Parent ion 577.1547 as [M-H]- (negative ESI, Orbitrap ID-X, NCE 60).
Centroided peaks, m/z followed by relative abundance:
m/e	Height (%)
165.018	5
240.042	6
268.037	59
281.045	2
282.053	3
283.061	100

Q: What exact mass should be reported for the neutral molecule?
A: 578.1636
Q: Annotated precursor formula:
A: C27H29O14-
Q: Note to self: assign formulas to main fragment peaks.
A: 283.061 C16H11O5-; 268.037 C15H8O5-; 240.042 C14H8O4-
Q: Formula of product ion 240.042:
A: C14H8O4-
Q: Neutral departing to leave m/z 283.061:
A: C11H18O9
Q: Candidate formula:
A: C27H30O14
Q: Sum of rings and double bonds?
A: 13
Q: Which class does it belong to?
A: Flavonoids
Q: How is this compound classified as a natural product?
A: Shikimates and Phenylpropanoids; Flavonoids; Flavones
Q: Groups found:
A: phenol, alcohol, methoxy, glycoside, benzene ring
Q: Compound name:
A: Yuankanin
Q: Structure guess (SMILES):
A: COc1cc(OC2OC(COC3OCC(O)C(O)C3O)C(O)C(O)C2O)c2c(=O)cc(-c3ccc(O)cc3)oc2c1
Q: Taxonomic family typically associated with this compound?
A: Thymelaeaceae
